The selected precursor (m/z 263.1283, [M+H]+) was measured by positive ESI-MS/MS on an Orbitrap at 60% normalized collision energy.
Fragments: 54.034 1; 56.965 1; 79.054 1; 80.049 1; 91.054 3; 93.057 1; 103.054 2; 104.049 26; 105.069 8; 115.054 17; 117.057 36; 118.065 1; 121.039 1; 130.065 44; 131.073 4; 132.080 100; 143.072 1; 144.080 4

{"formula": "C16H14N4", "smiles": "N#Cc1cccc(N2CCC=C(c3ccncc3)C2)n1"}
